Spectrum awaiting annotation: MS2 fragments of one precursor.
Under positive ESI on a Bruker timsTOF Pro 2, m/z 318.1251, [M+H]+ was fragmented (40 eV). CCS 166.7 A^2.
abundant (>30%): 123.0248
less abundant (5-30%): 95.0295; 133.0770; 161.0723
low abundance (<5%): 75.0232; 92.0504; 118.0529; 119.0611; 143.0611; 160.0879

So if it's [M+H]+, the molecule itself is 318.1251 - 1.0073 = 317.1178 Da.
Formula: C16H16FN3O3, +0.8 ppm, RDBE 10 (one of 52 candidates at 10 ppm).
Observed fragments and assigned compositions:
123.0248 C7H4FO+, loss of C9H13N3O2
95.0295 C6H4F+, loss of C10H13N3O3
The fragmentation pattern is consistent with O=C(O)c1cn[nH]c1C1CCCCN1C(=O)c1ccccc1F, formula C16H16FN3O3.
